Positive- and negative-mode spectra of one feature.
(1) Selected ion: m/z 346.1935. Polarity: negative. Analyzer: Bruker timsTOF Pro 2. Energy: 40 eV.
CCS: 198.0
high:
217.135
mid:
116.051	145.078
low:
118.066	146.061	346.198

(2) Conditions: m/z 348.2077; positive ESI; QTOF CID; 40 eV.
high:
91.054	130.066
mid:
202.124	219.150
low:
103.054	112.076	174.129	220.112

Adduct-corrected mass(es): 347.2008 from 346.1935 as [M-H]-, 347.2004 from 348.2077 as [M+H]+.
Formula	C22H25N3O
Fragments	from the [M-H]- precursor, 217.135 C13H17N2O-; 145.078 C9H9N2-; 116.051 C8H6N-
Smiles	O=C(NCc1cc2ccccc2[nH]1)C1CCN(Cc2ccccc2)CC1
